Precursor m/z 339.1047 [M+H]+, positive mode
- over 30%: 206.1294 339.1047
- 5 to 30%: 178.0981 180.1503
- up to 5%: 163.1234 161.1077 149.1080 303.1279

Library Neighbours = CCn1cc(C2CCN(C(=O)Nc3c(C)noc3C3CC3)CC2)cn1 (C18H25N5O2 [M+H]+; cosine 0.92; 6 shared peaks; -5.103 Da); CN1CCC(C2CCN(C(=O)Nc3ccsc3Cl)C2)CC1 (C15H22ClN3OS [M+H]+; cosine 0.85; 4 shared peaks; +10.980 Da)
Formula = C15H19ClN4OS
Fragments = 206.1294 C11H16N3O+, 180.1503 C10H18N3+, 178.0981 C9H12N3O+, 163.1234 C10H15N2+
Rdbe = 8
Groups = urea, piperidine, thiophene, pyrazole, aryl chloride
Smiles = c1nn(CC)cc1C1CCN(C(=O)Nc2ccsc2Cl)CC1
Instrument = Bruker timsTOF Pro 2
Collision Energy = 20 eV
Ccs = 168.9
